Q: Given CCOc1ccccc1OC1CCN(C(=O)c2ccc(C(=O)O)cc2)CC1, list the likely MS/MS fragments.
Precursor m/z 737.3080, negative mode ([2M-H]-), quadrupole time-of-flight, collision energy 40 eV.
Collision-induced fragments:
368.151 100
324.162 7
137.062 2
109.029 4
